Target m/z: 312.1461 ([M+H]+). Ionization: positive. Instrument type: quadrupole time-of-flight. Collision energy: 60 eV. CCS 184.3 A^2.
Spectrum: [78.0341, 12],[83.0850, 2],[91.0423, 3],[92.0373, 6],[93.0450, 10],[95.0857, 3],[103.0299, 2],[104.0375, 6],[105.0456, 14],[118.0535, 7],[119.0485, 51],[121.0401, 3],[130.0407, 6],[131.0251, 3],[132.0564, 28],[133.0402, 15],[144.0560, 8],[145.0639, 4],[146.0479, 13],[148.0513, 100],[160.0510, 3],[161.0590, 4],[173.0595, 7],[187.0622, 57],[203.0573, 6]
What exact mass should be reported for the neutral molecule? 311.1382
Parent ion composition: C16H18N5O2+
Assign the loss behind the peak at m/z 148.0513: C9H12N2O
What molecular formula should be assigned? C16H17N5O2
Q: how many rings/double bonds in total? 11
Functional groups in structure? pyridine, pyrimidine
Connectivity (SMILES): O=c1c2ccncc2ncn1Cc1noc(C2CCCCC2)n1
